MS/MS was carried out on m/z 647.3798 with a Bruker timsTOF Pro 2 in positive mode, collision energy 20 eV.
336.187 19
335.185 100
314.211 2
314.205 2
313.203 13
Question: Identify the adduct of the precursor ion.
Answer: [2M+Na]+
Question: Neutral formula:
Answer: C18H24N4O
Question: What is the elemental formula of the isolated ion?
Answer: C36H48N8NaO2+
Question: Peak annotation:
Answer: 335.185 C18H24N4NaO+
